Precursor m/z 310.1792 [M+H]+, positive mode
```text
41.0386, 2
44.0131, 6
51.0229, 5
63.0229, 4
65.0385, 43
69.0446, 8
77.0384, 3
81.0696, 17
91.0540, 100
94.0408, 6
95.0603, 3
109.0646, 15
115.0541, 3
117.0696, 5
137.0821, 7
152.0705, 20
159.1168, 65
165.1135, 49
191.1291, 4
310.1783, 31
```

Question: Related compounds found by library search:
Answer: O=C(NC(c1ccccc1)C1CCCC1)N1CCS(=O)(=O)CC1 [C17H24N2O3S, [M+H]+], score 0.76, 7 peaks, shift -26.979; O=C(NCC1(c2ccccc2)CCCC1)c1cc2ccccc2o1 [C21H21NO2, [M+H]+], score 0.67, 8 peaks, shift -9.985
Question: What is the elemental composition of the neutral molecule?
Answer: C20H23NO2
Question: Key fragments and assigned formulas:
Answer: 159.1168 C12H15+; 91.0540 C7H7+; 65.0385 C5H5+
Question: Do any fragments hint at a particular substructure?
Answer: 91.0540 = benzyl/tropylium; 77.0384 = phenyl
Question: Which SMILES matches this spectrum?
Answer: COc1cccc(C(=O)NC(c2ccccc2)C2CCCC2)c1
Question: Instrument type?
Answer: Orbitrap ID-X, MSn scans merged into one pseudo-MS2
Question: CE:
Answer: stepped or merged NCE 20/30/40/45/60
